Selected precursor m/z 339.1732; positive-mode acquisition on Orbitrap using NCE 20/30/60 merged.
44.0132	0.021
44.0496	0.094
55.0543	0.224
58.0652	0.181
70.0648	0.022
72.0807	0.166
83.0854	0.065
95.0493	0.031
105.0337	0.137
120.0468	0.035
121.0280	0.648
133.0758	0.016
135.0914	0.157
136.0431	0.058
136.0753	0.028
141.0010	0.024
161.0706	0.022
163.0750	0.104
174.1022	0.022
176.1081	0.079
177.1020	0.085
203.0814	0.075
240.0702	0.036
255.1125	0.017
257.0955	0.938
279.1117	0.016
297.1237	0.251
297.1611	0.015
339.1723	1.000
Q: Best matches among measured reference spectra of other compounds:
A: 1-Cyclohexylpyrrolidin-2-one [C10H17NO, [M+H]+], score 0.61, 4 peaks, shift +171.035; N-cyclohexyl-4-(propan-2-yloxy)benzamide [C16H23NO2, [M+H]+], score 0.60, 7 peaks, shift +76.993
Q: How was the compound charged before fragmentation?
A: [M+H]+
Q: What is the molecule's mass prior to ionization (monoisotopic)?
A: 338.1664
Q: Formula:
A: C17H26N2O3S
Q: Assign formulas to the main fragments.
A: 257.0955 C11H17N2O3S+; 136.0431 C4H10NO2S+; 105.0337 C7H5O+; 83.0854 C6H11+; 72.0807 C4H10N+; 58.0652 C3H8N+; 55.0543 C4H7+; 44.0496 C2H6N+
Q: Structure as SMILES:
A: CCN(CC)S(=O)(=O)c1ccc(C(=O)NC2CCCCC2)cc1
